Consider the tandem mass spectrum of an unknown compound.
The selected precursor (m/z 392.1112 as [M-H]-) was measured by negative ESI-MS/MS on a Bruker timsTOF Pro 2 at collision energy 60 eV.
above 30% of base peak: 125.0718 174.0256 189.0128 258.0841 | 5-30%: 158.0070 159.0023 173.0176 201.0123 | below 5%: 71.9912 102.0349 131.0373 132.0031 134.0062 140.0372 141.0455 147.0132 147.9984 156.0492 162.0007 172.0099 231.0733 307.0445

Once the [M-H]- adduct is accounted for, M = 392.1112 + 1.0073 = 393.1185 Da.
Accurate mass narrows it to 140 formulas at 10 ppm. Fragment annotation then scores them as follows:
C16H17F2N7OS +0.4 ppm, 99%
C18H23N3O3S2 +1.0 ppm, 99%
C13H18F3N7O2S -2.5 ppm, 99%
Tie-break: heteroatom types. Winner C18H23N3O3S2 (+1.0 ppm, RDBE 9); runner-up C16H17F2N7OS needs more element kinds.
Product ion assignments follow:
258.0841 C14H14N2OS-, loss of C4H8NO2S
201.0123 C10H5N2OS-, loss of C8H17NO2S
173.0176 C9H5N2S-, loss of C9H17NO3S
158.0070 C9H4NS-, loss of C9H18N2O3S
134.0062 C7H4NS-, loss of C11H18N2O3S
In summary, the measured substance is CCCCC(=O)Nc1nc(-c2ccc(S(=O)(=O)N3CCCC3)cc2)cs1, of composition C18H23N3O3S2.
